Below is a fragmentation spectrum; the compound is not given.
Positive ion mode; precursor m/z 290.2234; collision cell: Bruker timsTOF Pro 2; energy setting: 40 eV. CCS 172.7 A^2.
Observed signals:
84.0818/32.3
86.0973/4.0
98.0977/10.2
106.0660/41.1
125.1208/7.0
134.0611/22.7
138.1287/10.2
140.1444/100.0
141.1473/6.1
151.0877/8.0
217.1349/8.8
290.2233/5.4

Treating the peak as [M+H]+ leaves a neutral of 290.2234 - 1.0073 = 289.2161 Da.
Even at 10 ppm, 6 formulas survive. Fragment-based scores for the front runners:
C14H28FN3O2 -1.5 ppm, 65%
C17H27N3O +2.5 ppm, 98%
C15H32NO2P -3.3 ppm, 65%
C10H24FN9 +7.8 ppm, 65%
C14H31N3OS -9.2 ppm, 65%
Since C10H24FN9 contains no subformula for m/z 134.0611, and C17H27N3O yields C8H8NO+, the latter is preferred.
The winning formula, C17H27N3O, shows a +2.5 ppm deviation and RDBE 6.
So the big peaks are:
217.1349 C13H17N2O+, loss of C4H11N
140.1444 C9H18N+, loss of C8H10N2O
138.1287 C9H16N+, loss of C8H12N2O
134.0611 C8H8NO+, loss of C9H20N2
106.0660 C7H8N+, loss of C10H20N2O
98.0977 C6H12N+, loss of C11H16N2O
84.0818 C5H10N+, loss of C12H18N2O; tetrahydropyridinium (piperidine type)
Fragmentation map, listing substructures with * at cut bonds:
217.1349 *CCC(CC*)NC(=O)C(C)c1cccnc1
140.1444 *C1CCN(CC(C)C)CC1
138.1287 *C1CCN(CC(C)C)CC1
134.0611 *C(=O)C(C)c1cccnc1
The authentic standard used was N-[1-(2-methylpropyl)piperidin-4-yl]-2-(pyridin-3-yl)propanamide, C17H27N3O, SMILES c1ccncc1C(C)C(=O)NC1CCN(CC(C)C)CC1.
